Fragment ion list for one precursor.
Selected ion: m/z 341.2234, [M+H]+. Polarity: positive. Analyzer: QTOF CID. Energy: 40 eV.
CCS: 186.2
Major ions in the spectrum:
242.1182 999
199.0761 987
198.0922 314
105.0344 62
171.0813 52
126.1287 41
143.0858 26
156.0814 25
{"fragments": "242.1182 C15H16NO2+; 199.0761 C13H11O2+; 198.0922 C13H12NO+; 171.0813 C12H11O+; 126.1287 C8H16N+; 105.0344 C7H5O+", "formula": "C21H28N2O2", "rdbe": "9", "smiles": "C(=O)(NCCN1CCCCC1C)c1c(-c2ccccc2)oc(C)c1C"}
